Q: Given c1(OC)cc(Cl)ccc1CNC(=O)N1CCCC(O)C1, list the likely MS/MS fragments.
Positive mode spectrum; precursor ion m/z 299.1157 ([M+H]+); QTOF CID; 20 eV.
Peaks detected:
155.027;1.00 "C8H8ClO+" | 128.071;0.21 "C6H10NO2+" | 299.116;0.10 "C14H20ClN2O3+" | 102.092;0.09 "C5H12NO+" | 84.081;0.07 "C5H10N+" | 157.098;0.02 "C7H13N2O2+"
